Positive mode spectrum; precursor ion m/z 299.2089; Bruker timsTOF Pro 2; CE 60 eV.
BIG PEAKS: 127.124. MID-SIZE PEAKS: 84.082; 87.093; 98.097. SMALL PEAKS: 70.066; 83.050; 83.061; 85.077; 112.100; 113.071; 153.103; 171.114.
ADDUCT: [M+H]+
NEUTRAL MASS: 298.2005
PRECURSOR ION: C14H27N4O3+
FRAGMENTS: 127.124 C7H15N2+, 113.071 C5H9N2O+, 98.097 C6H12N+, 87.093 C4H11N2+, 85.077 C4H9N2+, 84.082 C5H10N+, 83.061 C4H7N2+, 70.066 C4H8N+
FORMULA: C14H26N4O3
RDBE: 4
GROUPS: amide; tertiary amine; urea; piperazine
SMILES: CC(C)(C(N)=O)N1CCN(C(=O)NCC2CCCO2)CC1
